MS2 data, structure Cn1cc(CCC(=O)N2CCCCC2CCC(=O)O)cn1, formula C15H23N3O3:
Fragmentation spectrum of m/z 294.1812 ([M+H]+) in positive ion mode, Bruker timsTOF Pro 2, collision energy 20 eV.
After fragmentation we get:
{"peakList": [[140.1075, 1.000, "C8H14NO+"], [158.1182, 0.840, "C8H16NO2+"], [294.1814, 0.429, "C15H24N3O3+"], [137.0714, 0.227, "C7H9N2O+"], [95.0608, 0.119, "C5H7N2+"], [155.0821, 0.054]]}
CCS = 166.0
